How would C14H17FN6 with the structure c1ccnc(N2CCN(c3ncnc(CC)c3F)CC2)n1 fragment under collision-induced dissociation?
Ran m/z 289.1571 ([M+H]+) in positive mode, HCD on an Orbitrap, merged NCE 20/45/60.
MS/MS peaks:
strong (>30%): 148.0869 289.1579
medium (5-30%): 96.0442 97.0394 122.0712 133.0634 141.0822 168.0934
weak (<5%): 96.0554 106.0398 126.0586 149.0823
